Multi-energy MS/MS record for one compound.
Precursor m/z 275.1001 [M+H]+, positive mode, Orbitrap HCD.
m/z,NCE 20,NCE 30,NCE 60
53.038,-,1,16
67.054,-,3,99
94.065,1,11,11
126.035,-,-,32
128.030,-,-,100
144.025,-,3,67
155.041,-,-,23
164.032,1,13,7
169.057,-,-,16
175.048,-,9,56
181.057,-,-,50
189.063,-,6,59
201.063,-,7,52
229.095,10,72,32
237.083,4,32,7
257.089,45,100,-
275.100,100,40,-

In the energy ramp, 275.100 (C12H14F3N2O2+) starts as the base peak and 128.030 (C6H4F2N+) ends as it.
Molecular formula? C12H13F3N2O2. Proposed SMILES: O=C(O)C1CCCN(c2ncccc2C(F)(F)F)C1.
